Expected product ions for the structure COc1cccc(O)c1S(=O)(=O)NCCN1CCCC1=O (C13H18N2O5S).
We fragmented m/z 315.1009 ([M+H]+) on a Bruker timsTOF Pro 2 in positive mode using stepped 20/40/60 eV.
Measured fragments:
69.0335 48 C4H5O+
84.0807 50 C5H10N+
93.0337 24 C6H5O+
111.0919 999 C6H11N2+
112.0760 513 C6H10NO+
129.1027 93 C6H13N2O+
191.0490 211 C6H11N2O3S+
315.1014 32 C13H19N2O5S+
